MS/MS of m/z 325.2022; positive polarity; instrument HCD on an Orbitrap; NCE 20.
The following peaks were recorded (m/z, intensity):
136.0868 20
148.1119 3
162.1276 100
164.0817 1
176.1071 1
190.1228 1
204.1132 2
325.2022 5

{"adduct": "[M+H]+", "fragments": "162.1276 C11H16N+; 148.1119 C10H14N+; 136.0868 C7H10N3+", "formula": "C19H24N4O", "rdbe": "10", "groups": "amide; aniline nitrogen; benzene ring; pyridine", "smiles": "CCC(Nc1ccc(C)cc1C)C(=O)NN=Cc1cccc(C)n1"}
